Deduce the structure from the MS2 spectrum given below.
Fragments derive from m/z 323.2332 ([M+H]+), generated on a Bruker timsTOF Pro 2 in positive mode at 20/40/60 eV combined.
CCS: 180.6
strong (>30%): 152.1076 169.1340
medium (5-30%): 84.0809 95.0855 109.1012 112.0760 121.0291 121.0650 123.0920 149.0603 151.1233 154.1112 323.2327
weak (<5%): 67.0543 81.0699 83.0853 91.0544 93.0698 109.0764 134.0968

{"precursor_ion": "C18H31N2O3+", "formula": "C18H30N2O3", "rdbe": "5", "smiles": "CCC1CC(Cc2nc(C3CCOC3C(C)(C)C)no2)CCO1"}
